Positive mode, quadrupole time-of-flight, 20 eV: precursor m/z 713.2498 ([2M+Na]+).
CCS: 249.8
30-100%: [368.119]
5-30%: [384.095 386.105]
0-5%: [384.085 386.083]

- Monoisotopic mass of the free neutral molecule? 345.1289
- Which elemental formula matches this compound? C18H17F2N3O2
- Assign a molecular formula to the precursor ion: C36H34F4N6NaO4+
